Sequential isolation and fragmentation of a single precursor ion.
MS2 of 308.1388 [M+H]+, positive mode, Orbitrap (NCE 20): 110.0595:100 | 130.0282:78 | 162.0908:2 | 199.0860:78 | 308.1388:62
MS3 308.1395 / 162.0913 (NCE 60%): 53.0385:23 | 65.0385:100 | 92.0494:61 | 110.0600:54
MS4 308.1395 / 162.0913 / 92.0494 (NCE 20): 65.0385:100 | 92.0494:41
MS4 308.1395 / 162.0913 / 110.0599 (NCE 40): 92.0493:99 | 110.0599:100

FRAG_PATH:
C18H18N3O2+, minus C8H6N2O gives C10H12NO+, minus C4H6O gives C6H6N+
C18H18N3O2+, minus C8H6N2O gives C10H12NO+, minus C4H4 gives C6H8NO+
formula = C18H17N3O2
smiles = n1c(C)cccc1OC1CCN(C(=O)c2ccc(C#N)cc2)C1
